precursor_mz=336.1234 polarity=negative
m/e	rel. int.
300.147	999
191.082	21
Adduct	[M+Cl]-
Formula	C15H19N5O2
Smiles	CCc1cnccc1C(=O)NCC1CCC(c2ncn[nH]2)O1
Instrument	Orbitrap ID-X
Collision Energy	NCE 20%
